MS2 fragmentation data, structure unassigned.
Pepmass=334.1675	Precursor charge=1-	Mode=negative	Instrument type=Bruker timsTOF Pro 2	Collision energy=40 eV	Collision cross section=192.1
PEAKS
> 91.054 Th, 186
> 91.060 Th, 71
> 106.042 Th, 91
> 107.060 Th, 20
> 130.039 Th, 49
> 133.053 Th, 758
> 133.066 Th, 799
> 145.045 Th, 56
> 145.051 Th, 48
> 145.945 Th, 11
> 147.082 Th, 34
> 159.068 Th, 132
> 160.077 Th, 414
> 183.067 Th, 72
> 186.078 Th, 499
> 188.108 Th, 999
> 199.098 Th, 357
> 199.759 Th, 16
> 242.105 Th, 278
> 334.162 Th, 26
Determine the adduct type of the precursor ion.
[M-H]-
Formula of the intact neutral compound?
C19H21N5O
What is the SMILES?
c1ccc(C)c(C(=O)NC2CCN(c3nc(C)cc(C#N)n3)CC2)c1
